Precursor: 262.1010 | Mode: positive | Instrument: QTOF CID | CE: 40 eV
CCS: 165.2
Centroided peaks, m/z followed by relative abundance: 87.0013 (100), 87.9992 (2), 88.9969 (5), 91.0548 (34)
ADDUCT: [M+H]+
PRECURSOR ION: C13H16N3OS+
FRAGMENTS: 91.0548 C7H7+, 87.0013 C2H3N2S+
FORMULA: C13H15N3OS
GROUPS: amide; benzene ring
SMILES: CCCC(NC(=O)c1cnns1)c1ccccc1
